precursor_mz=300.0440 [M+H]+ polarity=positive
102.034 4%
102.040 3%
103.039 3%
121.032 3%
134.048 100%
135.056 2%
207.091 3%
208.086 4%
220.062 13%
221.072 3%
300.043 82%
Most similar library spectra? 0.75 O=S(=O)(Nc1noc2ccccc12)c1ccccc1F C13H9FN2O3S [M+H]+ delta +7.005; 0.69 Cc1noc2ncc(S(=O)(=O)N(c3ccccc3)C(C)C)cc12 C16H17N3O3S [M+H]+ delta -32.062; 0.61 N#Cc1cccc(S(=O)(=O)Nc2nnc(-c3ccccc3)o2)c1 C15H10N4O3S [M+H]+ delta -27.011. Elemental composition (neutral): C14H9N3O3S. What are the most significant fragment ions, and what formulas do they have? 134.048 C7H6N2O+; 102.034 C7H4N+. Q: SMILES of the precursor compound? N#Cc1cccc(S(=O)(=O)Nc2noc3ccccc23)c1. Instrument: Bruker timsTOF Pro 2. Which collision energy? 20 eV. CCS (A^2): 167.8.
